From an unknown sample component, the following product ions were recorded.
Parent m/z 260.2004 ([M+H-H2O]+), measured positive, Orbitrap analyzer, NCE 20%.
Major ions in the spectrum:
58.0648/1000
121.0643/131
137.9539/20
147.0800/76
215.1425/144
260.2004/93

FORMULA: C17H27NO2
RDBE: 5
GROUPS: alcohol; methoxy; tertiary amine; benzene ring
SMILES: COc1ccc(C(CN(C)C)C2(O)CCCCC2)cc1
NAME: venlafaxine
